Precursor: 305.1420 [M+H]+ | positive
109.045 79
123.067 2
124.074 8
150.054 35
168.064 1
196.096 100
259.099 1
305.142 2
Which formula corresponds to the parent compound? C15H17FN4O2
Can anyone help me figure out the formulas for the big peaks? 196.096 C8H12N4O2+; 150.054 C6H6N4O+; 109.045 C7H6F+
Which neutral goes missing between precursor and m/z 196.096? C7H6F
Hydrogen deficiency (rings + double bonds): 9
Report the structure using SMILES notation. C(Nc1ccc(NC(=O)OCC)c(N)n1)c1ccc(F)cc1
Best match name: Flupirtine
Instrument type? Orbitrap ID-X
Which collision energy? NCE 30%
